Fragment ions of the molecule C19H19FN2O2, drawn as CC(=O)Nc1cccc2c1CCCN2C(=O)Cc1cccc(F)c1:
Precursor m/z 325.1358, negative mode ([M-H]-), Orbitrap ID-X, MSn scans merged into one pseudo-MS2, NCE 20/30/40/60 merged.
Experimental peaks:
41.9983 : 9%; 58.0296 : 14%;
65.0032 : 10%; 115.0189 : 12%;
119.0503 : 8%; 119.0614 : 9%;
135.0250 : 58%; 145.0770 : 7%;
147.0926 : 41%; 161.0718 : 8%;
173.0719 : 38%; 183.0119 : 17%;
189.1032 : 100%; 215.0824 : 7%;
325.1354 : 42%
